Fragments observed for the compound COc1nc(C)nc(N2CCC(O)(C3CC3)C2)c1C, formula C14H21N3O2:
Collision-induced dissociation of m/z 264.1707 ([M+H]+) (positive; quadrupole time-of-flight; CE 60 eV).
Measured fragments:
strong (>30%): 108.0815 94.0655 91.0548 82.0294 81.0214 80.0501 77.0393
medium (5-30%): 130.0662 121.0771 93.0578 82.0656 79.0549
Collision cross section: 163.4
